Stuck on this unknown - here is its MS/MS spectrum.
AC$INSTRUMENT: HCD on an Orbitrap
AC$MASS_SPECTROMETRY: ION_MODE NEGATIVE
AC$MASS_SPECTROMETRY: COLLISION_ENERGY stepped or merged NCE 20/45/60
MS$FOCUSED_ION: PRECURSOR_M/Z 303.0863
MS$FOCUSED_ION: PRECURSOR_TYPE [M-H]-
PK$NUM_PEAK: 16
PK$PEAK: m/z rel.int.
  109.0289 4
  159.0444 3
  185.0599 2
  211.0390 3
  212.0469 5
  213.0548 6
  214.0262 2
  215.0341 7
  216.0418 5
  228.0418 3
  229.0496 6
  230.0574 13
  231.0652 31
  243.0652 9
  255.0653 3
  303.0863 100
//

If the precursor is [M-H]-, then M = 303.0863 + 1.0073 = 304.0936 Da.
26 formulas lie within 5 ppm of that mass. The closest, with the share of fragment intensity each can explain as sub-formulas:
C10H17N4O5P -0.3 ppm, 97%
C8H19F2N4O2PS +0.4 ppm, 97%
C9H13FN6O5 +1.4 ppm, 97%
C7H15F3N6O2S +2.1 ppm, 97%
C16H16O6 -3.7 ppm, 100%
Scoring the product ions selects C16H16O6 (mass error -3.7 ppm, RDBE 9).
Can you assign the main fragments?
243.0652 C14H11O4-, loss of C2H4O2
231.0652 C13H11O4-, loss of C3H4O2
230.0574 C13H10O4-, loss of C3H5O2
229.0496 C13H9O4-, loss of C3H6O2
216.0418 C12H8O4-, loss of C4H7O2
215.0341 C12H7O4-, loss of C4H8O2
213.0548 C13H9O3-, loss of C3H6O3
212.0469 C13H8O3-, loss of C3H7O3
109.0289 C6H5O2-, loss of C10H10O4
Possible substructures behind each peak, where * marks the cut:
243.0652 *COc1cc(O)ccc1-c1cc(O)c(O)cc1C*
216.0418 *Oc1cc(O)ccc1-c1cc(O)c(O)cc1*
215.0341 *Oc1cc(O)ccc1-c1cc(O)c(O)cc1*
213.0548 *Cc1cc(O)c(O)cc1-c1ccc(O)cc1*
Biosynthetic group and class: Shikimates and Phenylpropanoids > Isoflavonoids
The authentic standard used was (R)-7-(Hydroxymethyl)-7,8-dihydro-6H-dibenzo[b,d]oxocine-3,7,10,11-tetraol, C16H16O6, SMILES OCC1(O)COc2cc(O)ccc2-c2cc(O)c(O)cc2C1.
